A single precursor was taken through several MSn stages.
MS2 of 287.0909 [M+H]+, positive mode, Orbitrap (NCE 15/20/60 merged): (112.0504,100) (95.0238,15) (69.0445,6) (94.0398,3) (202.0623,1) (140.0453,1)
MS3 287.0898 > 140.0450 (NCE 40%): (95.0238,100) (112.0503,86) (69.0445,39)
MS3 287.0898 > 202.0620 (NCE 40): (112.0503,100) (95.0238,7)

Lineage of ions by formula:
C9H12FN6O4+ -(C4H6FN3O2)-> C5H6N3O2+
C9H12FN6O4+ -(C2H3N3O)-> C7H9FN3O3+
Question: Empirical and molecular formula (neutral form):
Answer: C9H11FN6O4
Question: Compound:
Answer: Azvudine
Question: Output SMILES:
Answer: [N-]=[N+]=NC1(CO)OC(n2ccc(N)nc2=O)C(F)C1O
